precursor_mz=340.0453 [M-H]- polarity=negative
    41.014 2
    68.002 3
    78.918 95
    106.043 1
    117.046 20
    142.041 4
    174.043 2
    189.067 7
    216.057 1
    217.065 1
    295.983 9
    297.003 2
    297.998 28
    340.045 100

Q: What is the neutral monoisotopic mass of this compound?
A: 341.0528
Q: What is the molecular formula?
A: C17H16BrN3
Q: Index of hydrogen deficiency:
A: 11
Q: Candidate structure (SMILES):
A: CC(C)Nc1nc(-c2ccc(Br)cc2)nc2ccccc12
Q: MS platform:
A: Orbitrap ID-X, MSn scans merged into one pseudo-MS2
Q: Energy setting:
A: stepped or merged NCE 20/40/60
